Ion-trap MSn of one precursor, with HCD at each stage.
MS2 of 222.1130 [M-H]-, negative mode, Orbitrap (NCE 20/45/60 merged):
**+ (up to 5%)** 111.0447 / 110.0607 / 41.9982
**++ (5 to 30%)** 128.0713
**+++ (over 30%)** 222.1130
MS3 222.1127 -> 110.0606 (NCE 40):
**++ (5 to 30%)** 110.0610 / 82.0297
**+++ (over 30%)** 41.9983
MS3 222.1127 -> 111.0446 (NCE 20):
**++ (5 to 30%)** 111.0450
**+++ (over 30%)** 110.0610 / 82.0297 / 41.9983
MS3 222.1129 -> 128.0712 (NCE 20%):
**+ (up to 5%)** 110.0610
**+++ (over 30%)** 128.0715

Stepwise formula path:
C12H16NO3- -(C6H8O2)-> C6H8NO-
C12H16NO3- -(C6H9NO)-> C6H7O2-
C12H16NO3- -(C6H6O)-> C6H10NO2-
FORMULA: C12H17NO3
SMILES: O=C(O)C1CCC(NC(=O)C2CC=CC2)C1
